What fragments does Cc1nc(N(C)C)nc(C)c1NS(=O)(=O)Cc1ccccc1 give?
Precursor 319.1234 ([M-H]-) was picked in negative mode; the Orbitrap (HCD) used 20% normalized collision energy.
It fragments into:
63.962 <12> "O2S-", 155.017 <28> "C7H7O2S-", 164.106 <20> "C8H12N4-", 228.068 <9> "C8H12N4O2S-", 319.123 <100> "C15H19N4O2S-"
